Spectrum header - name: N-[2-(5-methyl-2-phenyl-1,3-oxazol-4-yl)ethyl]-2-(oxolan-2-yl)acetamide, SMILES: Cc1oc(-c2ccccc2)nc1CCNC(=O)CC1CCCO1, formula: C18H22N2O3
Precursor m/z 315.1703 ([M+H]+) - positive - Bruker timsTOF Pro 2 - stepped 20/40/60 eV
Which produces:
71.0495 (10, C4H7O+), 77.0388 (5, C6H5+), 83.0495 (30, C5H7O+), 104.0499 (9), 105.0339 (23), 121.0287 (7), 174.0920 (17, C11H12NO+), 186.0922 (78, C12H12NO+), 189.0917 (3), 203.1185 (19, C12H15N2O+), 297.1604 (8, C18H21N2O2+), 315.1713 (100, C18H23N2O3+)
